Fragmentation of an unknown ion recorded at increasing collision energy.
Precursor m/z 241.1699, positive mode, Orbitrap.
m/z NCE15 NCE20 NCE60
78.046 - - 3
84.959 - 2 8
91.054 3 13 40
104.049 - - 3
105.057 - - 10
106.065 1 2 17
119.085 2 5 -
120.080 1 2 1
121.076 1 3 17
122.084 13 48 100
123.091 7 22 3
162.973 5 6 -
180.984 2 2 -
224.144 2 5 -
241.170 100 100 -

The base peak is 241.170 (C16H21N2+) when the collision energy is low and 122.084 (C7H10N2+) when it is high.
ADDUCT	[M+H]+
FRAGMENTS	123.091 C7H11N2+; 122.084 C7H10N2+; 121.076 C7H9N2+; 106.065 C7H8N+; 105.057 C7H7N+; 91.054 C7H7+
FORMULA	C16H20N2
SMILES	Cc1ccc(NCCCc2ccccc2)c(N)c1
NAME	JSH-23
